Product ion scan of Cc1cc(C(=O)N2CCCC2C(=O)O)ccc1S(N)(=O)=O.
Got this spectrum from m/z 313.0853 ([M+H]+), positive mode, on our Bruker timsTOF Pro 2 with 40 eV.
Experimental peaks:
> 30 %: 198.0227
5–30 %: 89.0390, 122.0608, 123.0446, 134.0607, 135.0451, 153.0009, 170.0277
≤ 5 %: 70.0655, 77.0397, 97.0112, 107.0497
